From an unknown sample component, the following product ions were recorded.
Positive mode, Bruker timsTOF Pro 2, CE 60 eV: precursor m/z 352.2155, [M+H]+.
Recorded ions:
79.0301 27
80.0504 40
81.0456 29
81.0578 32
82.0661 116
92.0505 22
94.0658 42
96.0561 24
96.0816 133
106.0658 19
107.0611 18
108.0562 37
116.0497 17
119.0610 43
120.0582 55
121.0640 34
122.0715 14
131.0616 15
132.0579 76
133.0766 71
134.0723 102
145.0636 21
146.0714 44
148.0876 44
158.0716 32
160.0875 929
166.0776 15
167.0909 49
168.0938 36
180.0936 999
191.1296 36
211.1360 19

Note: [M+H]+ assumed; M = 352.2155 - 1.0073 = 351.2082 Da.
Formula: C17H26FN5O2, +3.3 ppm, RDBE 7 (one of 23 candidates at 10 ppm).
Reading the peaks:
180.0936 C9H11FN3+, loss of C8H16N2O2
146.0714 C8H8N3+, loss of C9H19FN2O2
133.0766 C8H9N2+, loss of C9H18FN3O2
96.0816 C6H10N+, loss of C11H17FN4O2
82.0661 C5H8N+, loss of C12H19FN4O2
Structure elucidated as C1C(F)CN(c2ccncn2)C1CN(C)C(=O)CNC(=O)C(C)(C)C; its formula is C17H26FN5O2.
